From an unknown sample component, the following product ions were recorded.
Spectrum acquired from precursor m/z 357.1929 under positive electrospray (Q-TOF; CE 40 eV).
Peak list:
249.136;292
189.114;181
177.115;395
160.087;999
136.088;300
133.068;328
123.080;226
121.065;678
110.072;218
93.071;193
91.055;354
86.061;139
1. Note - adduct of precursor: [M+H]+
2. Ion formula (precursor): C19H25N4O3+
3. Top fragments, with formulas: 177.115 C9H13N4+; 160.087 C9H10N3+; 121.065 C8H9O+
4. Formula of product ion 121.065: C8H9O+
5. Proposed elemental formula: C19H24N4O3
6. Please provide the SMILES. COC1CC(c2nc(C3CC3)n[nH]2)N(C(=O)COc2ccc(C)cc2)C1
7. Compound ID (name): 1-[(2S,4R)-2-(3-cyclopropyl-1H-1,2,4-triazol-5-yl)-4-methoxypyrrolidin-1-yl]-2-(4-methylphenoxy)ethan-1-one
